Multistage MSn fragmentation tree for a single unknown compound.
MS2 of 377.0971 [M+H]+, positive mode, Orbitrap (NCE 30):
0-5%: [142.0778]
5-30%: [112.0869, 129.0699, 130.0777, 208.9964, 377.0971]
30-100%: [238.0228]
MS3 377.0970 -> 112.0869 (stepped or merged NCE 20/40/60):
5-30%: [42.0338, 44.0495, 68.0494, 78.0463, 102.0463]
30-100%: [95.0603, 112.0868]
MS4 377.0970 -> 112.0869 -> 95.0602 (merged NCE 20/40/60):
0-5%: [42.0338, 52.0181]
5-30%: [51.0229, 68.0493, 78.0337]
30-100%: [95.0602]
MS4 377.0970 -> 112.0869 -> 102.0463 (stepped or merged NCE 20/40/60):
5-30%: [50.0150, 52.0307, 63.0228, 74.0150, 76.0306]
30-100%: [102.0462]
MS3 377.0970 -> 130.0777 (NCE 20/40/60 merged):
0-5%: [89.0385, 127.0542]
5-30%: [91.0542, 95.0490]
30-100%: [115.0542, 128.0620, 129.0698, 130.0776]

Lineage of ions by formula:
C17H22BrN4O+ -(C12H12BrNO)-> C5H10N3+ -(H3N)-> C5H7N2+
C17H22BrN4O+ -(C7H12BrN4O)-> C10H10+
formula: C17H21BrN4O
smiles: Cc1n[nH]c(C)c1NC(=O)CN1CCCC1c1cccc(Br)c1
